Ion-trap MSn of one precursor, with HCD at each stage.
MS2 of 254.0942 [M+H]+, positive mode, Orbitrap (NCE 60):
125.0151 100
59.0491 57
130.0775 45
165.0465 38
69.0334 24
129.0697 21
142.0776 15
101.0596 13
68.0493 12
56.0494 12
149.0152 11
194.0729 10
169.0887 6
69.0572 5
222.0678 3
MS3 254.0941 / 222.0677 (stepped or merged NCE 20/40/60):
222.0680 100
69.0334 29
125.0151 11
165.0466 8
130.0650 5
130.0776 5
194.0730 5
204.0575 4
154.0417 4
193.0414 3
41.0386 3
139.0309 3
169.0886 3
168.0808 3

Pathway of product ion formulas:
C13H17ClNO2+, minus CH4O gives C12H13ClNO+
- What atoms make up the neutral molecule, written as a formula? C13H16ClNO2
- Structure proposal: C1NCCC(C(=O)OC)C1c1ccc(Cl)cc1
